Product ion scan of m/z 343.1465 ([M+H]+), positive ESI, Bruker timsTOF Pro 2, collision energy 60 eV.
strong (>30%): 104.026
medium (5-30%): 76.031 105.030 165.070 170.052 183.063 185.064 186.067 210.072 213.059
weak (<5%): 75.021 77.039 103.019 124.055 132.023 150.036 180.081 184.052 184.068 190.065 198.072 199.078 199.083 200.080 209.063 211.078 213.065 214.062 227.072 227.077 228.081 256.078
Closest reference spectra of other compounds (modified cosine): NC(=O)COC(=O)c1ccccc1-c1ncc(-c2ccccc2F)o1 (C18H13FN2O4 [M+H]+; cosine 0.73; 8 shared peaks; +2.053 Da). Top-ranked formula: C19H19FN2O3. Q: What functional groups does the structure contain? amide, benzene ring, morpholine, aryl fluoride. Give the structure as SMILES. Cc1c(F)cccc1NC(=O)c1ccc(C(=O)N2CCOCC2)cc1.
